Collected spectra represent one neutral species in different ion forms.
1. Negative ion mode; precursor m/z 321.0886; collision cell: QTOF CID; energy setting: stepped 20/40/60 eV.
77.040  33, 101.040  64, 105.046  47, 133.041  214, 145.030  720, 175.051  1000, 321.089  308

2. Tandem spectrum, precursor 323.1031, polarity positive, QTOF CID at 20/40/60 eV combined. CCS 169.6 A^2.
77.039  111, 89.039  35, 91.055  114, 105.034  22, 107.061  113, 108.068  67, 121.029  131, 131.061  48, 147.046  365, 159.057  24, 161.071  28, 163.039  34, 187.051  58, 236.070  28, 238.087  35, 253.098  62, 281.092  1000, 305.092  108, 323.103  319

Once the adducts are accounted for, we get 322.0959 from 321.0886 as [M-H]-; 322.0958 from 323.1031 as [M+H]+.
Which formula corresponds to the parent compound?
C18H14N2O4
Fragment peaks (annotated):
from the [M-H]- precursor, 175.051 C9H7N2O2-; 145.030 C9H5O2-; 133.041 C7H5N2O-; 105.046 C6H5N2-; 101.040 C8H5-
Any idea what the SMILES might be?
CC(=O)Nc1ccc(NC(=O)c2cc(=O)c3ccccc3o2)cc1
